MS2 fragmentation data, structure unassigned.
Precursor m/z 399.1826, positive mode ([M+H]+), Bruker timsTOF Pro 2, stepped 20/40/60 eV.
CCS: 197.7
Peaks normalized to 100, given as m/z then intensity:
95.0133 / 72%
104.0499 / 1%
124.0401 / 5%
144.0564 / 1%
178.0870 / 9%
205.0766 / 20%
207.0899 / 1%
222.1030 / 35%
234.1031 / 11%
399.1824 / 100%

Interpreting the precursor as [M+H]+ gives M = 399.1826 - 1.0073, i.e. 398.1753 Da.
Note: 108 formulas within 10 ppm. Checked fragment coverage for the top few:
C21H23FN4O3 -0.2 ppm, 100%
C11H21F3N10O3 +0.8 ppm, 100%
C22H27N2O3P -1.5 ppm, 100%
C24H22N4O2 +2.6 ppm, 100%
Fragment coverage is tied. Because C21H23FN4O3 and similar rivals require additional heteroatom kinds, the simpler C24H22N4O2 is chosen (+2.6 ppm; RDBE 16).
Main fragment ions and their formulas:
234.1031 C15H12N3+, loss of C9H11NO2
222.1030 C14H12N3+, loss of C10H11NO2
205.0766 C14H9N2+, loss of C10H14N2O2
178.0870 C10H12NO2+, loss of C14H11N3
124.0401 C6H6NO2+, loss of C18H17N3
95.0133 C5H3O2+, loss of C19H20N4
Solution: N-[1-(furan-2-carbonyl)piperidin-4-yl]-2-phenylquinazolin-4-amine (C24H22N4O2), SMILES O=C(c1ccco1)N1CCC(Nc2nc(-c3ccccc3)nc3ccccc23)CC1.
